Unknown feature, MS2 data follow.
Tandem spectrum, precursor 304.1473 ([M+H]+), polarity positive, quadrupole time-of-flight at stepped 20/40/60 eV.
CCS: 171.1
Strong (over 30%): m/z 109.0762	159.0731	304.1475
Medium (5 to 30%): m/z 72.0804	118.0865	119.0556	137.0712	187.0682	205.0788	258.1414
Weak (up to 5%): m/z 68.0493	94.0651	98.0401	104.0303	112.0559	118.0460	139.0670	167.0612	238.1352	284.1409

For [M+H]+ the neutral molecule weighs 304.1473 - 1.0073 = 303.1400.
Formula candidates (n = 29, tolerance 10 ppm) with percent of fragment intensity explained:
C13H19F2N3O3 +1.9 ppm, 90%
C9H18FN9S +3.4 ppm, 33%
C13H22FN3O2S -5.5 ppm, 37%
C16H18FN3O2 +5.7 ppm, 37%
C11H16F3N7 -6.3 ppm, 68%
The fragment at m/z 118.0865 argues against C11H16F3N7, since only C13H19F2N3O3 gives a fit, namely C5H12NO2+.
Of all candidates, C13H19F2N3O3 explains the product ions best (+1.9 ppm, RDBE 5).
Which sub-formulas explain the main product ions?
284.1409 C13H19FN3O3+, loss of hydrogen fluoride (FH)
258.1414 C12H18F2N3O+, loss of formic acid (or H2O + CO) (CH2O2)
187.0682 C8H9F2N2O+, loss of C5H11NO2
159.0731 C7H9F2N2+, loss of C6H11NO3
139.0670 C7H8FN2+, loss of C6H12FNO3
137.0712 C7H9N2O+, loss of C6H11F2NO2
118.0865 C5H12NO2+, loss of C8H8F2N2O
109.0762 C6H9N2+, loss of C7H11F2NO3
72.0804 C4H10N+, loss of C9H10F2N2O3; valine immonium
Assigned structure Cc1nn(C(F)F)c(C)c1CC(=O)NC(C(=O)O)C(C)C; molecular formula C13H19F2N3O3.
